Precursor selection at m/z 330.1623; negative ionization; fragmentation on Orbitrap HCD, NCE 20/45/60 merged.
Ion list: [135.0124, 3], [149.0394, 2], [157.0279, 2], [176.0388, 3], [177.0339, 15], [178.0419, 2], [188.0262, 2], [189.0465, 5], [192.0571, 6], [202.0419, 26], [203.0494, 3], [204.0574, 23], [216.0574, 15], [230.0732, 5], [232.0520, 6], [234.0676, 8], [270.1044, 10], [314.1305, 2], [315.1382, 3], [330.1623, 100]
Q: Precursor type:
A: [M-H]-
Q: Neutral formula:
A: C18H22FN3O2
Q: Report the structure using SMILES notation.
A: COc1ccc2c(NC3CCOC4(CCCC4)C3)ncnc2c1F
Q: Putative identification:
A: 8-fluoro-7-methoxy-N-{6-oxaspiro[4.5]decan-9-yl}quinazolin-4-amine
